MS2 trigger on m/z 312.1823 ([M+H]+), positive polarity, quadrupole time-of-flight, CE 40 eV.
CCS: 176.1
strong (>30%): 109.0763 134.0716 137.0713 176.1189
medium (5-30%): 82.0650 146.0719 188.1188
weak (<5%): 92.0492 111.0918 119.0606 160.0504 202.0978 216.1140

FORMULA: C17H21N5O
SMILES: CCCn1c(NC(=O)Cn2nc(C)cc2C)nc2ccccc21
